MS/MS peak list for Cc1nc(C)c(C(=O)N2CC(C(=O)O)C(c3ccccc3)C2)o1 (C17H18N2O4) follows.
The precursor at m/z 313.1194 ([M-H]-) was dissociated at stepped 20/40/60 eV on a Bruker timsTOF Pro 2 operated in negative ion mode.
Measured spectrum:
313.1200 84 C17H17N2O4-
269.1303 25 C16H17N2O2-
139.0512 51 C6H7N2O2-
117.0706 100 C9H9-
115.0547 5 C9H7-
96.0458 16 C5H6NO-
